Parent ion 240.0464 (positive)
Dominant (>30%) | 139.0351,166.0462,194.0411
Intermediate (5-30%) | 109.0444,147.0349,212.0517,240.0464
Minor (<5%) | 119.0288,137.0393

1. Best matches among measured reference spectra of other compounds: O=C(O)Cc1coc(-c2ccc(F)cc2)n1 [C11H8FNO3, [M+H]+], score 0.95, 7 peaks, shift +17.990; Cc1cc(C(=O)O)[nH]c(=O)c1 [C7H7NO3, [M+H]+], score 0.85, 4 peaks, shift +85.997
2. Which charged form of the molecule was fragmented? [M+H]+
3. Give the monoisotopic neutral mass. 239.0394
4. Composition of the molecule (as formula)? C11H7F2NO3
5. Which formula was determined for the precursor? C11H8F2NO3+
6. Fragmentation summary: 212.0517 C10H8F2NO2+, 194.0411 C10H6F2NO+, 166.0462 C9H6F2N+, 109.0444 C7H6F+
7. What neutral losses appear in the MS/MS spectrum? CO (carbon monoxide) to 212.0517, CH2O2 (formic acid (or H2O + CO)) to 194.0411
8. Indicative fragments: 109.0444 = fluorobenzyl
9. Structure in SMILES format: O=C(O)Cc1coc(-c2ccc(F)c(F)c2)n1
10. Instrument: Orbitrap ID-X
11. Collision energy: NCE 20/30/60 merged
